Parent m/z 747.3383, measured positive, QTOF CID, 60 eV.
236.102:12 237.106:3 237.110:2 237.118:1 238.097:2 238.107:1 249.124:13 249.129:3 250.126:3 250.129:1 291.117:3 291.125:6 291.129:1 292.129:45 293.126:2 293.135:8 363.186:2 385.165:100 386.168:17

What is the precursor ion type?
[2M+Na]+
Give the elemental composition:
C21H22N4O2
What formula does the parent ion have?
C42H44N8NaO4+
Top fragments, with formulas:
291.125 C17H15N4O+
Which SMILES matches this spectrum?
Cc1ccc(NC(=O)C(C)Oc2ccccc2)c(-c2nc(C3CC3)n[nH]2)c1
